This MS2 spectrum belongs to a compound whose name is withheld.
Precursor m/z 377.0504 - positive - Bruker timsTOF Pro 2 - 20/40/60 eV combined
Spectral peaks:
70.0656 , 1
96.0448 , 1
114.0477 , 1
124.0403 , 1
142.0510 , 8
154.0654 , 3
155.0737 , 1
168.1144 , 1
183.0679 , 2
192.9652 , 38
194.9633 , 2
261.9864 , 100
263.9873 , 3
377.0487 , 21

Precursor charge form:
[M+H]+
Theoretical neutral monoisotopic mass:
376.0423
Ion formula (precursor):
C17H18BrN2O3+
Identify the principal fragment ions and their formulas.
261.9864 C12H9BrNO+, 142.0510 C6H8NO3+
m/z 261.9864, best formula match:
C12H9BrNO+
Single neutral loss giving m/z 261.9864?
C5H9NO2
Which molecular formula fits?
C17H17BrN2O3
How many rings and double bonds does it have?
10
What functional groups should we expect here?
carboxylic acid, amide, benzene ring, pyrrolidine, aryl bromide
State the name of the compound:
1-[5-(4-bromophenyl)-1-methyl-1H-pyrrole-2-carbonyl]pyrrolidine-3-carboxylic acid
Report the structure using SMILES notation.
c1cc(Br)ccc1-c1ccc(C(=O)N2CCC(C(=O)O)C2)n1C
